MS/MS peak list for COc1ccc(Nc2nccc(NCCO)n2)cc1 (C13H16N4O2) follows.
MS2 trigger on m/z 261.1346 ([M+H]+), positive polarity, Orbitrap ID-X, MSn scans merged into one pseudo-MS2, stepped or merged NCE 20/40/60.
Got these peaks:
mz,intensity,formula
44.0495,35,C2H6N+
69.0446,148,
70.0287,50,
113.0709,33,
122.0600,35,C7H8NO+
156.0555,38,C9H6N3+
157.0633,131,C9H7N3+
185.0585,49,
199.0978,35,C11H11N4+
200.0819,51,C11H10N3O+
217.1087,63,C11H13N4O+
261.1345,999,C13H17N4O2+
